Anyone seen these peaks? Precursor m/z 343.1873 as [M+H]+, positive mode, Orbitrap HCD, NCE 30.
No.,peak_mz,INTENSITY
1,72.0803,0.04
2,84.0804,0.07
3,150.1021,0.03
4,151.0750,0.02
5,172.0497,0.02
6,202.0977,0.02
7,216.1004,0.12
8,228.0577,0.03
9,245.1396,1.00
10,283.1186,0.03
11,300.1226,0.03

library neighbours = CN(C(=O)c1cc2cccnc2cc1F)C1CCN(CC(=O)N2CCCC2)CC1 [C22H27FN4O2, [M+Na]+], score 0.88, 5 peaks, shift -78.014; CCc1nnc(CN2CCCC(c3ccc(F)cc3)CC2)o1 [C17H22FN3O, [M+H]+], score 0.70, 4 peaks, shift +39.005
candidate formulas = C17H22N6O2 (-1.2 ppm), C9H24ClFN10O (-2.0 ppm), C14H28F2N2O3S (+3.4 ppm), C14H23FN6O3 (-4.5 ppm); 22 CHNOPSFCl formulas within 5 ppm
formula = C17H22N6O2
fragments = 245.1396 C13H17N4O+; 216.1004 C11H12N4O+; 84.0804 C5H10N+; 72.0803 C4H10N+
smiles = c12cccc(N3CCN(C(C)c4nc(CC)no4)CC3)c1[nH]c(=O)[nH]2
